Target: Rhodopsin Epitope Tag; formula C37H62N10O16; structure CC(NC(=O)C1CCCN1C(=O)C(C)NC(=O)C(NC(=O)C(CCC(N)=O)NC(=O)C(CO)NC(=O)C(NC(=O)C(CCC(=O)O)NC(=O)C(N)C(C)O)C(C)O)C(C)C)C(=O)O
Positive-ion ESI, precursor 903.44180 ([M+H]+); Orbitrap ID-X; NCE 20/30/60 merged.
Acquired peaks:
60.04425:36 70.06493:50 72.08065:28 74.05985:90 84.04422:100 101.07072:51 102.05490:40 105.06561:34 140.07053:63 168.06610:24 185.09238:30 187.10811:43 195.07701:23 203.10288:78 216.09791:33 231.09808:50
